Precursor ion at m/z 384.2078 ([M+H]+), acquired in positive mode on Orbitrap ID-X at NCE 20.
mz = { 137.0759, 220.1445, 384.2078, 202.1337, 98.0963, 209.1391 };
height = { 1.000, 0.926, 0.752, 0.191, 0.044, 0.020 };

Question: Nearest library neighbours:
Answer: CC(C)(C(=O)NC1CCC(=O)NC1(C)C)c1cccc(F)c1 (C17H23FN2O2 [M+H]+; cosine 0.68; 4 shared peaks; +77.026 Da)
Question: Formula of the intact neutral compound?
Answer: C22H26FN3O2
Question: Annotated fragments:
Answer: 220.1445 C12H18N3O+, 202.1337 C12H16N3+, 137.0759 C9H10F+
Question: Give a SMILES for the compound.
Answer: CC(C)(C(=O)N1CCC(CNC(=O)c2ccccn2)CC1)c1ccc(F)cc1
